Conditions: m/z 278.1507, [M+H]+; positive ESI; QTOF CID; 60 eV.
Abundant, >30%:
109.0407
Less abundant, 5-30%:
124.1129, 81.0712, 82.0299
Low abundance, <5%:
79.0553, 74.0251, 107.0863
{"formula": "C14H19N3O3", "smiles": "Cc1[nH]ncc1C(=O)N1C(C(=O)O)CC2CCCCC21"}
